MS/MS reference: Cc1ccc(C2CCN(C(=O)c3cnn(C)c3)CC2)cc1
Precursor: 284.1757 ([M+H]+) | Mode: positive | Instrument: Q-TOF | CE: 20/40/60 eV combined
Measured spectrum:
82.029 2 C4H4NO+
105.070 7 C8H9+
109.040 100 C5H5N2O+
284.177 44 C17H22N3O+
CCS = 174.7
